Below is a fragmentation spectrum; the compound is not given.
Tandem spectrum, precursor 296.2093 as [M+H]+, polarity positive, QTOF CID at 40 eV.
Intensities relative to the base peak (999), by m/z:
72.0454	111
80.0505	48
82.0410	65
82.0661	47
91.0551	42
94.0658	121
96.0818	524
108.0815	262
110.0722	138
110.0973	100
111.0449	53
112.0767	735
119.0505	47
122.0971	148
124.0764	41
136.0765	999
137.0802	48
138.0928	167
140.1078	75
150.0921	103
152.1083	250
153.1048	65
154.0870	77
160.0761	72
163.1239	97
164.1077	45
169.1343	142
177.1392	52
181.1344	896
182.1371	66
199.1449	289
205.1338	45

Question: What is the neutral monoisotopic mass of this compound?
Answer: 295.2008
Question: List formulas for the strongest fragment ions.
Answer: 199.1449 C10H19N2O2+, 181.1344 C10H17N2O+, 152.1083 C9H14NO+, 138.0928 C8H12NO+, 136.0765 C8H10NO+, 112.0767 C6H10NO+, 108.0815 C7H10N+, 96.0818 C6H10N+
Question: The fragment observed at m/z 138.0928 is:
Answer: C8H12NO+
Question: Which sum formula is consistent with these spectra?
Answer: C14H25N5O2
Question: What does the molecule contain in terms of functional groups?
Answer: amide; alcohol; tertiary amine; piperidine
Question: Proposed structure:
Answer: CCn1nncc1CN1CCCC(O)(CC(=O)N(C)C)C1
